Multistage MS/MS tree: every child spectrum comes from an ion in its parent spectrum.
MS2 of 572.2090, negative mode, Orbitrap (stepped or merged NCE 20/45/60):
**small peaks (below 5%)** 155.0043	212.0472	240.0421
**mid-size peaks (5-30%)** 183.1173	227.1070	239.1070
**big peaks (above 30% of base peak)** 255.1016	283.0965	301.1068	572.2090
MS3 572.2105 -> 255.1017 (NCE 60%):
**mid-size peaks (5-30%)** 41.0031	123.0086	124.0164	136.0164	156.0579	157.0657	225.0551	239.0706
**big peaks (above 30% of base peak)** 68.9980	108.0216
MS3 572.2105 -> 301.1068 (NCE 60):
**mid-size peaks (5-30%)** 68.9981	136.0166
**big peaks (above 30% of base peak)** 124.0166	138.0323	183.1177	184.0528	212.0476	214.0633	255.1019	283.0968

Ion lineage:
C33H34NO6S- -(C17H19NO3S)-> C16H15O3-
{"adduct": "[M-H]-", "formula": "C33H35NO6S", "class": "Anilides", "smiles": "CC(C)c1ccccc1Cc1cc(C(=O)Nc2ccc(S(=O)(=O)c3ccccc3C(C)(C)C)cc2)c(O)c(O)c1O", "name": "TW-37"}
